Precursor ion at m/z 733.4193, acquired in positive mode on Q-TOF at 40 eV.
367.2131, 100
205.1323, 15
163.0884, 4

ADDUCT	[2M+H]+
FORMULA	C21H26N4O2
FRAGMENTS	367.2131 C21H27N4O2+, 205.1323 C12H17N2O+, 163.0884 C9H11N2O+
SMILES	O=C(Cc1n[nH]c2c1CCCC2)NC1CCCN(C(=O)c2ccccc2)C1
